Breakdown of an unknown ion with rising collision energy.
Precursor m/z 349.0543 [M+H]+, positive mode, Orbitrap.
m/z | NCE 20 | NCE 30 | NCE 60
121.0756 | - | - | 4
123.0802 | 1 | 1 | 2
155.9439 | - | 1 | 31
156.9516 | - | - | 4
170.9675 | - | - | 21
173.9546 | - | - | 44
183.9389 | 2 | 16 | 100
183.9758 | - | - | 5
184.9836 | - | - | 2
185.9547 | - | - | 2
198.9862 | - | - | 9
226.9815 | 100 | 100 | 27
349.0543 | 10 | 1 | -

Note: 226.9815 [C8H8BrN2O+] is the top peak at low CE, replaced by 183.9389 [C6H3BrNO+] once the energy is high.
fragments	226.9815 C8H8BrN2O+, 183.9389 C6H3BrNO+, 155.9439 C5H3BrN+
formula	C16H17BrN2O2
smiles	N(CCOc1ccc(C)c(C)c1)C(=O)c1cncc(Br)c1
